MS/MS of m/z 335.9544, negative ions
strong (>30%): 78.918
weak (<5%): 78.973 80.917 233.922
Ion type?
[M-H]-
What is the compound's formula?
C10H12BrNO5S
Formula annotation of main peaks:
233.922 C6H5BrNO2S-; 78.918 Br-
Informative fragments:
78.918 = bromide
Compound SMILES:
CC(O)(CNS(=O)(=O)c1cccc(Br)c1)C(=O)O
Instrument:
Bruker timsTOF Pro 2
CE:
60 eV
CCS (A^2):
172.8
